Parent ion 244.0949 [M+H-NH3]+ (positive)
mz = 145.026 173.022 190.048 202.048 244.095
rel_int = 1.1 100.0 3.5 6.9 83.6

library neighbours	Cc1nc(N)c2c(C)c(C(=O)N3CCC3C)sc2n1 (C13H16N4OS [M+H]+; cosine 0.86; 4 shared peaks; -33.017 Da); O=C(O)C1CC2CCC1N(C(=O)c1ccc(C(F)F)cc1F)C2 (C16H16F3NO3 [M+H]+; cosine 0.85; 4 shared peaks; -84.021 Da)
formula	C12H15F3N2O
smiles	CC(CN)CNC(=O)c1ccc(C(F)(F)F)cc1
instrument	Bruker timsTOF Pro 2
collision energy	20 eV
ccs	149.6
